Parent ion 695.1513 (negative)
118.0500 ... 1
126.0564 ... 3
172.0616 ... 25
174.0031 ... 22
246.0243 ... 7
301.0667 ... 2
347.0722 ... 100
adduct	[2M-H]-
neutral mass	348.0791
formula	C13H17FN2O6S
smiles	OC(=O)C(C)(O)CNC(=O)CCNS(=O)(=O)c1ccc(F)cc1
instrument	Bruker timsTOF Pro 2
collision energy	20/40/60 eV combined
ccs	236.1
